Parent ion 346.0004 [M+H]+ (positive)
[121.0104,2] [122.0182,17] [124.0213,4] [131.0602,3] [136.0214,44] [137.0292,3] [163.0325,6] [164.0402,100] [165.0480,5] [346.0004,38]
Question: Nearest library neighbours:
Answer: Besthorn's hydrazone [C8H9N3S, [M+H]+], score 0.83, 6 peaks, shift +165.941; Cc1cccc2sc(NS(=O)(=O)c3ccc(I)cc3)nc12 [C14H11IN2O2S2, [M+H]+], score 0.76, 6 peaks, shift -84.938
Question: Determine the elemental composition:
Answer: C15H12BrN3S
Question: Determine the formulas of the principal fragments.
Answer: 165.0480 C8H9N2S+, 164.0402 C8H8N2S+, 163.0325 C8H7N2S+
Question: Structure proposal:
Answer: Cn1c(=NN=Cc2ccc(Br)cc2)sc2ccccc21
Question: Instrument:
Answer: Orbitrap ID-X
Question: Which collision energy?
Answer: NCE 20/30/60 merged
